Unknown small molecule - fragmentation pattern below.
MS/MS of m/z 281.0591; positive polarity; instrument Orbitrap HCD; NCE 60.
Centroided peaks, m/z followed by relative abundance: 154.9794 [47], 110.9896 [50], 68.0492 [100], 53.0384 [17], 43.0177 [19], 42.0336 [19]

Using [M+H]+, the arithmetic 281.0591 - 1.0073 gives 280.0518 Da for M.
Note: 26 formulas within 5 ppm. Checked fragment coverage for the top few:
C12H12N2O4S +0.2 ppm, 100%
C10H14F2N2OS2 +0.9 ppm, 100%
C7H13ClN6O2S +3.2 ppm, 100%
C9H13FN2O5S -3.9 ppm, 100%
C9H10F2N2O6 +4.0 ppm, 80%
Parsimony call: C12H12N2O4S (+0.2 ppm, RDBE 8) beats C10H14F2N2OS2, which covers the fragments equally but needs more heteroatom kinds.
The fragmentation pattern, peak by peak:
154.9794 C6H3O3S+, loss of C6H10N2O
110.9896 C5H3OS+, loss of C7H10N2O3
68.0492 C4H6N+, loss of C8H7NO4S
43.0177 C2H3O+, loss of C10H10N2O3S
42.0336 C2H4N+, loss of C10H9NO4S
In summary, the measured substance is Cc1noc(C)c1CNC(=O)c1ccc(C(=O)O)s1, of composition C12H12N2O4S.
